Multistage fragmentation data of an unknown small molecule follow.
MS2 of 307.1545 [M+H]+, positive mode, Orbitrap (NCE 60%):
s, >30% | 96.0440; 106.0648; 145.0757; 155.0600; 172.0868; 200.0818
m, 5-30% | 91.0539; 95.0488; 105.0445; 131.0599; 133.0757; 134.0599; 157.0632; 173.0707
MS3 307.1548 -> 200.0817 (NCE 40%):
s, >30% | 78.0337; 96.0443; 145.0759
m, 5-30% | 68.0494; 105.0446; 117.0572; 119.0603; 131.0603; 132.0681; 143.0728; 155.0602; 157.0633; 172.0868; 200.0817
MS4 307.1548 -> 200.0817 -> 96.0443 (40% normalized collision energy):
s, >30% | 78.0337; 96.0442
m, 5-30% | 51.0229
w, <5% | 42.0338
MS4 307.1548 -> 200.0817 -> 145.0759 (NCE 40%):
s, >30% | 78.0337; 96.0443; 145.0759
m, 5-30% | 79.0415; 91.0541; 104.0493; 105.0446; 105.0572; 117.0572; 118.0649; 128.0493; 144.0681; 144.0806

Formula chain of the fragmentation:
C18H19N4O+ -(C7H9N)-> C11H10N3O+ -(C2HNO)-> C9H9N2+
FORMULA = C18H18N4O
SMILES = CCc1c(C(=O)N(C)c2ccccc2)cnn1-c1ccccn1
